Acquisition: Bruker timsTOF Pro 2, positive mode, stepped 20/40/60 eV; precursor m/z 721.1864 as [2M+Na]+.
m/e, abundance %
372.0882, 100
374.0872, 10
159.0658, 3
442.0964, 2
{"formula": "C17H19NO5S", "smiles": "CCOc1ccccc1NS(=O)(=O)c1ccc(CCC(=O)O)cc1"}
